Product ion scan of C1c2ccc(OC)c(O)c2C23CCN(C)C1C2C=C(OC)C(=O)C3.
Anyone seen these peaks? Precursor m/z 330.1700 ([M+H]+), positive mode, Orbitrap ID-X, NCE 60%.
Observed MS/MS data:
Mz 44.0494 Int 100 | Mz 181.0650 Int 78 | Mz 58.0650 Int 76 | Mz 207.0444 Int 54 | Mz 153.0698 Int 33
Mz 195.0806 Int 27 | Mz 211.0757 Int 19 | Mz 137.0597 Int 17
